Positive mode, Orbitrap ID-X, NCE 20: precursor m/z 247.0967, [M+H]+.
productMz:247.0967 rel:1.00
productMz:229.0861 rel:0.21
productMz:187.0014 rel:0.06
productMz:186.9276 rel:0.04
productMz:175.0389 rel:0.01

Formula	C14H14O4
Groups	alcohol; benzene ring
Name	Decursinol, (-)-
Smiles	CC1(C)Oc2cc3oc(=O)ccc3cc2CC1O
Reported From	Angelica gigas, Phlojodicarpus villosus
